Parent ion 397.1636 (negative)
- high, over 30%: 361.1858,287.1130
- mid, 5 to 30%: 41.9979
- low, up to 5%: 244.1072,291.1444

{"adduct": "[M+Cl]-", "candidate_formulas": "C20H33Cl2F (-0.4 ppm), C18H26N4O4 (-3.3 ppm), C14H22N10O2 (+4.1 ppm); 22 CHNOPSFCl formulas within 5 ppm", "formula": "C18H26N4O4", "diagnostic_ions": "41.9979 = cyanate", "groups": "amide, carbamate, pyridine", "smiles": "c1(NC(=O)C(C)C)ncccc1C(=O)NC1CN(C(=O)OC(C)(C)C)C1", "name": "tert-butyl 3-[2-(2-methylpropanamido)pyridine-3-amido]azetidine-1-carboxylate", "instrument": "Orbitrap ID-X", "collision_energy": "20% (normalized)"}
